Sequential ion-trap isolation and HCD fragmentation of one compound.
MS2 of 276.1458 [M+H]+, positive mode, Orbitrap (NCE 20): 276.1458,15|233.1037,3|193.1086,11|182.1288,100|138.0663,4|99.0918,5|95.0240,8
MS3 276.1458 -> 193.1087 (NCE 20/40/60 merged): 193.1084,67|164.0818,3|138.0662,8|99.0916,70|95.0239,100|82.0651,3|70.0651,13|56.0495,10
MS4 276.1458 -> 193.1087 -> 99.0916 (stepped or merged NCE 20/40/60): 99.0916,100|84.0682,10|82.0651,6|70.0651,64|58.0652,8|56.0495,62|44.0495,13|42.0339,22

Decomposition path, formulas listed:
C13H18N5O2+ -(C4H5NO)-> C9H13N4O+ -(C4H2N2O)-> C5H11N2+
Formula: C13H17N5O2
Smiles: Cc1cc(CN2CCN(C(=O)c3cn[nH]c3)CC2)no1
